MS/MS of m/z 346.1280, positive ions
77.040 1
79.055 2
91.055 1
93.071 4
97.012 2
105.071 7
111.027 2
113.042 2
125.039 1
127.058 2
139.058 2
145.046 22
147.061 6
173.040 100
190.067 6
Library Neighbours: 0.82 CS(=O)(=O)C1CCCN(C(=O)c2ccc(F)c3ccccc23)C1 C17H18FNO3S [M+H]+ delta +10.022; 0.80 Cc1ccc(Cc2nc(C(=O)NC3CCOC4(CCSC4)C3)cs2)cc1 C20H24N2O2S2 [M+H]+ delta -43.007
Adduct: [M+H]+
Candidate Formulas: C14H23F4NS2 (-0.2 ppm), C19H20FNO2S (+2.4 ppm), C16H18F3NO4 (+5.6 ppm), C10H20FN3O9 (+6.9 ppm), C14H18F3N5S (-8.0 ppm); 66 CHNOPSFCl formulas within 10 ppm
Formula: C19H20FNO2S
Fragments: 190.067 C11H9FNO+, 173.040 C11H6FO+, 147.061 C10H8F+, 145.046 C10H6F+
Rdbe: 10
Name: 4-fluoro-N-{6-oxa-2-thiaspiro[4.5]decan-9-yl}naphthalene-1-carboxamide
Smiles: O=C(NC1CCOC2(CCSC2)C1)c1ccc(F)c2ccccc12
Instrument: Bruker timsTOF Pro 2
Collision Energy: 40 eV
Ccs: 182.3
